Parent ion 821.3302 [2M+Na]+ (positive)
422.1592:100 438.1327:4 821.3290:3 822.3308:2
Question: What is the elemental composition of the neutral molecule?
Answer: C23H21N5O2
Question: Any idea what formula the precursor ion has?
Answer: C46H42N10NaO4+
Question: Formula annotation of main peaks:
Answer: 422.1592 C23H21N5NaO2+
Question: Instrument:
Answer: Bruker timsTOF Pro 2
Question: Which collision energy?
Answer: 20/40/60 eV combined
Question: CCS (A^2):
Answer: 281.2
